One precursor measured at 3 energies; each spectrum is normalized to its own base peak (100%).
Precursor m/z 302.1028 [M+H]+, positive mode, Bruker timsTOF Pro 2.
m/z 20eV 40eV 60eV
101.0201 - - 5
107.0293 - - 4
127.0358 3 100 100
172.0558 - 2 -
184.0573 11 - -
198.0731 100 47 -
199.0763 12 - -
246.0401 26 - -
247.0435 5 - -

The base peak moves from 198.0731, C10H10F2NO+, at the lowest energy to 127.0358, C7H5F2+, at the highest.
FORMULA: C14H17F2NO2S
NAME: 4-[2-(2,6-difluorophenyl)acetyl]-3,3-dimethyl-1lambda4-thiomorpholin-1-one
SMILES: CC1(C)CS(=O)CCN1C(=O)Cc1c(F)cccc1F
